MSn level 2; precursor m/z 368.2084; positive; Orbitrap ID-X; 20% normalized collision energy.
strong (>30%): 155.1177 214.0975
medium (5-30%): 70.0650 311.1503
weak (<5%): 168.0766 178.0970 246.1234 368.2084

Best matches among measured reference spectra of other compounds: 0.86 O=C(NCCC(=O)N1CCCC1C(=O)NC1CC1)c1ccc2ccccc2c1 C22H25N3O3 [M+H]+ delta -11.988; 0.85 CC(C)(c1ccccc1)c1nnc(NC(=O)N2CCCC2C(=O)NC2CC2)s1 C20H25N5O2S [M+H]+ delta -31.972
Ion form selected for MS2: [M+H]+
Molecular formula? C20H25N5O2
Annotated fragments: 311.1503 C17H19N4O2+, 214.0975 C12H12N3O+, 155.1177 C8H15N2O+
Translate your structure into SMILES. Cc1ccc(-n2nc(NC(=O)N3CCCC3C(=O)NC3CC3)cc2C)cc1
